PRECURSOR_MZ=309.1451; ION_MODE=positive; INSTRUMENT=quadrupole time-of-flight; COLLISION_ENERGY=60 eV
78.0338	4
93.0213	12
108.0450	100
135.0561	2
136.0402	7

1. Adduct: [M+H]+
2. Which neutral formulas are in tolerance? C15H20N2O5 (+2.0 ppm), C13H22F2N2O2S (+2.7 ppm), C10H18F2N6O3 (-9.8 ppm); 32 CHNOPSFCl formulas within 10 ppm
3. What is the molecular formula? C15H20N2O5
4. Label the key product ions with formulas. 136.0402 C7H6NO2+; 108.0450 C6H6NO+; 93.0213 C5H3NO+; 78.0338 C5H4N+
5. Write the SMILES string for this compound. COc1ccnc(C(=O)N(CCC(=O)O)C2CCOCC2)c1
